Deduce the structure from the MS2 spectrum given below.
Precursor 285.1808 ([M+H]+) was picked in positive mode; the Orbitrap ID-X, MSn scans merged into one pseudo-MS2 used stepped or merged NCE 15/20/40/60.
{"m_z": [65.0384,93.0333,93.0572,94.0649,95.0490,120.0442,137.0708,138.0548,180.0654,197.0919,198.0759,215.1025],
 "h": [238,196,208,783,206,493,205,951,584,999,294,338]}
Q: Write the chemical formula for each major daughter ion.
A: 215.1025 C9H15N2O4+, 198.0759 C9H12NO4+, 197.0919 C9H13N2O3+, 180.0654 C9H10NO3+, 138.0548 C7H8NO2+, 120.0442 C7H6NO+, 94.0649 C6H8N+, 65.0384 C5H5+
Q: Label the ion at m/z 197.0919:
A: C9H13N2O3+
Q: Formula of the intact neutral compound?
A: C14H24N2O4
Q: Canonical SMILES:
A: C(C)(=O)NC1C(N)CC(C(=O)O)=CC1OC(CC)CC
Q: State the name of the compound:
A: Oseltamivir acid
